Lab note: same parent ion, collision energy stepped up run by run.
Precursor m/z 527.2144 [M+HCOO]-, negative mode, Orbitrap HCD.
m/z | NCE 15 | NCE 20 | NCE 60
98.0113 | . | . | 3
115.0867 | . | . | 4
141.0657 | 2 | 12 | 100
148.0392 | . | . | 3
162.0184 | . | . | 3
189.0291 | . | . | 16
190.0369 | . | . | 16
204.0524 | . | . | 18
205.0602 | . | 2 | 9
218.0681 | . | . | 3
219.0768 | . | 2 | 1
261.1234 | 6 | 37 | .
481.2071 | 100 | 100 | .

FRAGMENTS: 481.2071 C25H29N4O6-, 261.1234 C14H17N2O3-
FORMULA: C25H30N4O6
CLASS: Organic acids and derivatives > Carboxylic acids and derivatives > Amino acids, peptides, and analogues
SMILES: COc1cc2ncn(CC(=O)NC(C(=O)NCCc3ccc(O)cc3)C(C)C)c(=O)c2cc1OC
